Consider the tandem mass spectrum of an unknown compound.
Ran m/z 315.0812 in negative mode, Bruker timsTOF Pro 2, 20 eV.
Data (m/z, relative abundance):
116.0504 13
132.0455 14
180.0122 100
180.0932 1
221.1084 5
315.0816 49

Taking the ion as [M-H]-, the neutral mass is 315.0812 + 1.0073 = 316.0885 Da.
64 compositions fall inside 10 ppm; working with C16H16N2O3S (+1.0 ppm; RDBE 10).
Product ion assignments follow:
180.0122 C8H6NO2S-, loss of C8H9NO
116.0504 C8H6N-, loss of C8H9NO3S
For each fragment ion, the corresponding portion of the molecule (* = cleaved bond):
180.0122 *S(=O)(=O)c1ccc(C#N)cc1C
116.0504 *c1ccc(C#N)cc1C
Which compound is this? 4-cyano-N-(2-hydroxy-1-phenylethyl)-2-methylbenzene-1-sulfonamide, C16H16N2O3S, SMILES Cc1cc(C#N)ccc1S(=O)(=O)NC(CO)c1ccccc1.
